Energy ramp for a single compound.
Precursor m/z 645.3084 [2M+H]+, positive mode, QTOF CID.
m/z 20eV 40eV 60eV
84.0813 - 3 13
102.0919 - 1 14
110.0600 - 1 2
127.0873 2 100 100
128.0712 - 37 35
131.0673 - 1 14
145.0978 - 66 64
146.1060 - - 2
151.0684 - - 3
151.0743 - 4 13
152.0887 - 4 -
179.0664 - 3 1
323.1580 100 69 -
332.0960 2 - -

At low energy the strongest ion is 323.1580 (C14H22F3N2O3+), but at high energy 127.0873 (C6H11N2O+) outgrows it.
Q: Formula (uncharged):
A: C14H21F3N2O3
Q: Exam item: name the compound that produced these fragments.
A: (1-carbamoylpyrrolidin-2-yl)methyl 3-(trifluoromethyl)cyclohexane-1-carboxylate
Q: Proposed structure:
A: C(=O)(OCC1CCCN1C(N)=O)C1CCCC(C(F)(F)F)C1
